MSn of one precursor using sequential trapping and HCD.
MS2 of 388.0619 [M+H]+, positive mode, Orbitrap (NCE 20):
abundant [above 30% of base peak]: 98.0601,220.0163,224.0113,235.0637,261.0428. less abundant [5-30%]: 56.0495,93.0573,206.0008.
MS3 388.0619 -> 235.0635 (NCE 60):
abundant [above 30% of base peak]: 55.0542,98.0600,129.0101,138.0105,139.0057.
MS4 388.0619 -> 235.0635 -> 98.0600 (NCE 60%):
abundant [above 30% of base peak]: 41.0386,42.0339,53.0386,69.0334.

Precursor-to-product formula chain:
C19H16Cl2N3O2+ -(C7H4ClNO)-> C12H12ClN2O+
What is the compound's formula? C19H15Cl2N3O2
What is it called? CCMI
2D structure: c1cc(Cl)ccc1NC=C(C(=O)Nc1ccc(Cl)cc1)c1cc(C)no1
